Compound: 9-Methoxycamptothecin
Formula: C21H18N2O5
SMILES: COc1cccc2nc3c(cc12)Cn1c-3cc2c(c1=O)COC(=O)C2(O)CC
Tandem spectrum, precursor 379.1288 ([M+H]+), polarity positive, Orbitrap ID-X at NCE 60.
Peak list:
320.1161;505(C19H16N2O3+) 292.1208;267(C18H16N2O2+) 264.0895;460(C16H12N2O2+) 263.0819;267(C16H11N2O2+) 250.1103;394(C16H14N2O+) 249.1022;430(C16H13N2O+) 236.0946;445(C15H12N2O+) 235.0869;1000(C15H11N2O+)
